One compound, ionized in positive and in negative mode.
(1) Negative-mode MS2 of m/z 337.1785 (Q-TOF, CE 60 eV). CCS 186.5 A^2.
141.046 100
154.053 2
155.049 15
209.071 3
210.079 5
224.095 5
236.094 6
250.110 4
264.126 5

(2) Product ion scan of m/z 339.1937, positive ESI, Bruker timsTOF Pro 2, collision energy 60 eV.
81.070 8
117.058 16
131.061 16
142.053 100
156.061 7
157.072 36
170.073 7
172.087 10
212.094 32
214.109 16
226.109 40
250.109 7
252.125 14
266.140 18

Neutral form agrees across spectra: 338.1858 from 337.1785 as [M-H]-; 338.1864 from 339.1937 as [M+H]+.
formula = C18H22N6O
fragments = from the [M-H]- precursor, 264.126 C15H14N5-, 250.110 C14H12N5-, 236.094 C13H10N5-, 224.095 C12H10N5-, 210.079 C11H8N5-
smiles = Cn1c(-c2c[nH]c3ccccc23)nnc1N1CCCC(CC(N)=O)C1
name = 2-{1-[5-(1H-indol-3-yl)-4-methyl-4H-1,2,4-triazol-3-yl]piperidin-3-yl}acetamide
